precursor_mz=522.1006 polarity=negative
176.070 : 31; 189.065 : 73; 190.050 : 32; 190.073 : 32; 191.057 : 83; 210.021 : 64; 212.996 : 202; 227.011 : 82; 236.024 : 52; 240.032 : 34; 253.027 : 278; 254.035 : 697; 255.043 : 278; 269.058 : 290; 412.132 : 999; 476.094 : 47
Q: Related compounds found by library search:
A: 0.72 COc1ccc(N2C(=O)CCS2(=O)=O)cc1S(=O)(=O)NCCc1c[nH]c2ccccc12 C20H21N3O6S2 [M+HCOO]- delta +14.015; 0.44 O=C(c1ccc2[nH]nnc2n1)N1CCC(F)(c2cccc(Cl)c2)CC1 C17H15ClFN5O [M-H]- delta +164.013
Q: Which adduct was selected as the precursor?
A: [M+HCOO]-
Q: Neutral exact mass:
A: 477.1028
Q: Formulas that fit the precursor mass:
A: C30H20FNS2 (+0.6 ppm), C21H23N3O6S2 (-0.9 ppm), C26H20FNO5S (-4.7 ppm); 187 CHNOPSFCl formulas within 5 ppm
Q: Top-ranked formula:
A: C21H23N3O6S2
Q: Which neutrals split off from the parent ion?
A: CH2O2 (formic acid from the adduct) to 476.094
Q: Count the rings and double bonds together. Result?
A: 12
Q: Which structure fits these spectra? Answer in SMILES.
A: COc1ccc(N2C(=O)C(C)CS2(=O)=O)cc1S(=O)(=O)NCCc1c[nH]c2ccccc12
Q: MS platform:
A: Orbitrap ID-X
Q: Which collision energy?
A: stepped or merged NCE 15/20/60
